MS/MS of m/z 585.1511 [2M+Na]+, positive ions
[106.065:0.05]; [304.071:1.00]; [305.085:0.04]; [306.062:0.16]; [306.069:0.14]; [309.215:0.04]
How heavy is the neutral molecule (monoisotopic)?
281.0819
Write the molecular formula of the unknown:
C14H16ClNO3
Label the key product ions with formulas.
106.065 C7H8N+
What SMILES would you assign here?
Cc1cc(C(=O)NC2(C(=O)O)CCCC2)ccc1Cl
Instrument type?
Bruker timsTOF Pro 2
CE:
40 eV
CCS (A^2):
243.2
